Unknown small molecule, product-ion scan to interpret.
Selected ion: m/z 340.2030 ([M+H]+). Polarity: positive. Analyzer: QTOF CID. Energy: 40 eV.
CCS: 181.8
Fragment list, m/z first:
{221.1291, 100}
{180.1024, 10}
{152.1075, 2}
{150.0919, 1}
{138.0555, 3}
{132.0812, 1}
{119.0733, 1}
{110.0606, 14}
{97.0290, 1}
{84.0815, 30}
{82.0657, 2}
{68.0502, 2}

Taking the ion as [M+H]+, the neutral mass is 340.2030 - 1.0073 = 339.1957 Da.
formula_candidates=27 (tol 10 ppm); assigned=C20H25N3O2; error=+3.1 ppm; rdbe=10
MS2 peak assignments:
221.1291 C12H17N2O2+, loss of C8H9N
180.1024 C10H14NO2+, loss of C10H12N2
110.0606 C6H8NO+, loss of C14H18N2O
84.0815 C5H10N+, loss of C15H16N2O2
Cleavage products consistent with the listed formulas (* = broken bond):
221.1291 *CC1CCCN1C(=O)Cc1c(C)noc1C
110.0606 *Cc1c(C)noc1C
84.0815 *CC1CCCN1*
Which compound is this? 1-{2-[(2,3-dihydro-1H-indol-1-yl)methyl]pyrrolidin-1-yl}-2-(3,5-dimethyl-1,2-oxazol-4-yl)ethan-1-one, C20H25N3O2, SMILES Cc1noc(C)c1CC(=O)N1CCCC1CN1CCc2ccccc21.
